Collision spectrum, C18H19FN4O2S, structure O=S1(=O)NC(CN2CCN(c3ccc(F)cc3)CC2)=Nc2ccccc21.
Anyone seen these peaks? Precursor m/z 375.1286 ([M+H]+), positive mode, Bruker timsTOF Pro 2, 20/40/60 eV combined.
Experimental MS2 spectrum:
70.0654 20
95.0299 5
122.0410 30
150.0720 46
177.0827 5
178.0907 17
193.1142 88
375.1294 100
Ion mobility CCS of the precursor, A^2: 181.5
